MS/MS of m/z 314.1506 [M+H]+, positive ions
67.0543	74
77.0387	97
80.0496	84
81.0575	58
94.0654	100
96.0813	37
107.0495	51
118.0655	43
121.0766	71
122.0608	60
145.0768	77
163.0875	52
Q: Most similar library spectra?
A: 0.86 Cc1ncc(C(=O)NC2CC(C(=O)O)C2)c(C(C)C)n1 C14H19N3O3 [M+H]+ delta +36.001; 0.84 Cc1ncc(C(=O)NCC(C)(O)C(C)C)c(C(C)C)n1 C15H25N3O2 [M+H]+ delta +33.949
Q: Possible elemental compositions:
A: C17H19N3O3 (+2.2 ppm), C13H25ClFNO4 (-7.3 ppm), C12H25F2N3S2 (-7.9 ppm), C10H24N3O6P (+9.7 ppm); 35 CHNOPSFCl formulas within 10 ppm
Q: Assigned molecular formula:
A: C17H19N3O3
Q: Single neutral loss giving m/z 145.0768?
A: C8H11NO3
Q: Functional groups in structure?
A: carboxylic acid, amide, benzene ring, pyrimidine
Q: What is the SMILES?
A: Cc1ncc(C(=O)Nc2cc(C(=O)O)ccc2C)c(C(C)C)n1
Q: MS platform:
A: Bruker timsTOF Pro 2
Q: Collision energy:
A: 60 eV
Q: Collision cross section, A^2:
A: 171.2
